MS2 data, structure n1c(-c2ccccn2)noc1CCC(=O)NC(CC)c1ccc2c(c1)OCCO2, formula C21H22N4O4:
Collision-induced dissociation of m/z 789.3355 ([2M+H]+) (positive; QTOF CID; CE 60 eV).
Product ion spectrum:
#MZ,Relative intensity,Annotation
149.0597,0.109,C9H9O2+
177.0921,1.000,C11H13O2+
219.0876,0.113,C10H11N4O2+
Collision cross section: 263.9
